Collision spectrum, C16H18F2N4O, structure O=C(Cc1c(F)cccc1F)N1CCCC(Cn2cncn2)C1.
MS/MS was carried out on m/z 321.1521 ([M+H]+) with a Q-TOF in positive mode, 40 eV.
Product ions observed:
127.0360 = 100 "C7H5F2+"
98.0969 = 99 "C6H12N+"
167.1297 = 24 "C8H15N4+"
252.1205 = 8 "C14H16F2NO+"
81.0707 = 3 "C6H9+"
